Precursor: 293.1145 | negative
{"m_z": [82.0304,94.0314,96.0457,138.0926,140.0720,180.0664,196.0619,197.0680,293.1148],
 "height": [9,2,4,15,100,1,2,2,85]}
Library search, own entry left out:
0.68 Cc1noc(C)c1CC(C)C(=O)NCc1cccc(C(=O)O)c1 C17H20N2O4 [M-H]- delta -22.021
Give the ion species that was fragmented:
[M-H]-
Neutral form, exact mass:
294.1216
Suggest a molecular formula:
C14H18N2O5
Formula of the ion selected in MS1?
C14H17N2O5-
Fragmentation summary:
140.0720 C7H10NO2-, 138.0926 C8H12NO-, 96.0457 C5H6NO-, 82.0304 C4H4NO-
From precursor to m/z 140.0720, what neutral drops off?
C7H7NO3
What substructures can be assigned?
carboxylic acid, amide, piperidine, pyrrolidine
Structural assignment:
C(=O)(O)C1C2CCC(C2)N1C(=O)COCc1cc(C)on1
MS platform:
Bruker timsTOF Pro 2
CE:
20/40/60 eV combined
CCS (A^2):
169.2
